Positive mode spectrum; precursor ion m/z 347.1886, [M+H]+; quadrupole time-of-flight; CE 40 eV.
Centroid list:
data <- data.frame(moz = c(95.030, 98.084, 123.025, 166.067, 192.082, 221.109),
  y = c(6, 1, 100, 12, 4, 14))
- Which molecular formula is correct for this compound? C18H23FN4O2
- What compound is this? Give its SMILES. C1CN(Cc2noc(C(C)(C)C)n2)CCN1C(=O)c1ccc(F)cc1
